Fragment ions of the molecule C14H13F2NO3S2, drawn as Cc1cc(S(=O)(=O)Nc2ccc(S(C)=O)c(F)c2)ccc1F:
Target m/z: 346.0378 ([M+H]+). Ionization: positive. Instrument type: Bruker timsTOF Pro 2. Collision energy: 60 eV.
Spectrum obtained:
30-100%	129.017 [C6H6FS+],156.028,158.008
5-30%	82.995,83.029,108.024 [C6H3FN+],109.011 [C6H5S+],109.032,109.045 [C7H6F+],110.006,141.005
0-5%	68.979,95.990,103.001,113.993 [C5H3FS+]
